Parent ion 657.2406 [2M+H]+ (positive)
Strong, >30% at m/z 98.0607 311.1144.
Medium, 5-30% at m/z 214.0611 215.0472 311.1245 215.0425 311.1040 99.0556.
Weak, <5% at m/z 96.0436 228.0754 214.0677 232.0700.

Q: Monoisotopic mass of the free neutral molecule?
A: 328.1172
Q: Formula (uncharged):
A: C16H16N4O4
Q: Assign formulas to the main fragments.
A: 311.1144 C16H15N4O3+, 214.0611 C11H8N3O2+, 99.0556 C4H7N2O+, 98.0607 C5H8NO+, 96.0436 C5H6NO+
Q: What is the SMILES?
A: CN1CC(NC(=O)c2cc(C(=O)O)nn2-c2ccccc2)CC1=O
Q: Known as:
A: 5-[(1-methyl-5-oxopyrrolidin-3-yl)carbamoyl]-1-phenyl-1H-pyrazole-3-carboxylic acid
Q: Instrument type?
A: Bruker timsTOF Pro 2
Q: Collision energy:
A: 60 eV
Q: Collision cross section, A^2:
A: 238.4
